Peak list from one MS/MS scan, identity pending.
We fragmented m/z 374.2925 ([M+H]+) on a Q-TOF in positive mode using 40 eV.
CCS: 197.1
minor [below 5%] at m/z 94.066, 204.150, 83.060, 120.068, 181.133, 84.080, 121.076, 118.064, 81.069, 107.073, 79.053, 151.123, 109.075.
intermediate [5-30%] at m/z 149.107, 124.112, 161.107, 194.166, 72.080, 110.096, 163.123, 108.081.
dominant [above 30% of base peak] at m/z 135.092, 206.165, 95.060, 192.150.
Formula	C21H35N5O
Smiles	CCN1CCCC(CN(C)C(=O)NCCC2=CCCC2)C1c1cnn(C)c1
